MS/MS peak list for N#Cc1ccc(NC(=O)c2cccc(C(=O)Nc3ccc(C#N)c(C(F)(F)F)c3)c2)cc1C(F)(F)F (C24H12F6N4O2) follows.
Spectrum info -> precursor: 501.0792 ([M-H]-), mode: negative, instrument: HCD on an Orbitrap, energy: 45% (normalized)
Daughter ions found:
185.0332[100] = C8H4F3N2-, 186.0171[3] = C8H3F3NO-, 191.0062[10] = C9HF2N2O-, 211.0123[57] = C9H2F3N2O-, 226.0472[3], 246.0532[4] = C14H7F3N-, 262.0481[2] = C14H7F3NO-, 287.0436[5] = C15H6F3N2O-, 289.0589[32] = C15H8F3N2O-, 295.0318[6], 314.0539[4], 315.0379[4], 458.0722[5] = C23H10F6N3O-, 501.0780[30] = C24H11F6N4O2-
